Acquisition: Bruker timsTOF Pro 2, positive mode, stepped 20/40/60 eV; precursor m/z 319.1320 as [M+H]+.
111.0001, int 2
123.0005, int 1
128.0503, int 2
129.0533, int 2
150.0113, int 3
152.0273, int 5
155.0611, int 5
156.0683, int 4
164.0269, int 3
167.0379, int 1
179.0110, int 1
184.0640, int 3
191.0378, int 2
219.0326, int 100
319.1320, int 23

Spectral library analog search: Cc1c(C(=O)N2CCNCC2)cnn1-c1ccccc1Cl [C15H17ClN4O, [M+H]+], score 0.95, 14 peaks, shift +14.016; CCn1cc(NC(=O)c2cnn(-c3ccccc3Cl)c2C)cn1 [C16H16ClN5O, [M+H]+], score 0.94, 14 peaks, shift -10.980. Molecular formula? C16H19ClN4O. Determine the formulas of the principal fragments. 219.0326 C11H8ClN2O+; 156.0683 C10H8N2+; 155.0611 C10H7N2+. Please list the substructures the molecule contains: amide; secondary amine; benzene ring; pyrrolidine; pyrazole; aryl chloride. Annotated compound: 1-(2-chlorophenyl)-N,5-dimethyl-N-(pyrrolidin-3-yl)-1H-pyrazole-4-carboxamide. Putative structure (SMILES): Cc1c(C(=O)N(C)C2CCNC2)cnn1-c1ccccc1Cl.
